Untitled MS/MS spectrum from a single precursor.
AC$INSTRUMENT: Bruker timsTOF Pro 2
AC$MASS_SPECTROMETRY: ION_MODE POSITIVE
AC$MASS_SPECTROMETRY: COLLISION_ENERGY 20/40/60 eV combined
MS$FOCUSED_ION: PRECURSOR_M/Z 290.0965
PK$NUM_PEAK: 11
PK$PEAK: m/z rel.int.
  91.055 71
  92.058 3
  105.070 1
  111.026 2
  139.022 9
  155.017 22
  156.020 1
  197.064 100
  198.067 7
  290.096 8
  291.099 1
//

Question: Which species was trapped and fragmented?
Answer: [M+H]+
Question: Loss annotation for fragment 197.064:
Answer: C4H3N3
Question: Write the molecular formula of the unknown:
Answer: C14H15N3O2S
Question: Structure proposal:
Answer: Cc1cccc(S(=O)(=O)CCCn2ccnc2C#N)c1
